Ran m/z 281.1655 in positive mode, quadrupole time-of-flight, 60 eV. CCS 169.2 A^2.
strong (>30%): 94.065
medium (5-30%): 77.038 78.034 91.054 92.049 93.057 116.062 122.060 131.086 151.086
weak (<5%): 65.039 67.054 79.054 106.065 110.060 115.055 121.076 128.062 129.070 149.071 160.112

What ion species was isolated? [M+H]+
Which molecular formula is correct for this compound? C18H20N2O
Give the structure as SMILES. Cc1ccc(C(=O)N(C)C2CCCc3ccccc32)cn1
Name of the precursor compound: N,6-dimethyl-N-(1,2,3,4-tetrahydronaphthalen-1-yl)pyridine-3-carboxamide
